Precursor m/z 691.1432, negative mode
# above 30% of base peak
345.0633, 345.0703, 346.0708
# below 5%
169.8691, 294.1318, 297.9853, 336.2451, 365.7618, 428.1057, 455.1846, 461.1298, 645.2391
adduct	[2M-H]-
formula	C14H19ClN2O4S
smiles	CC1(C)CC(NC(=O)c2ccc(S(N)(=O)=O)c(Cl)c2)CCO1
instrument	Bruker timsTOF Pro 2
collision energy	40 eV
ccs	258.9
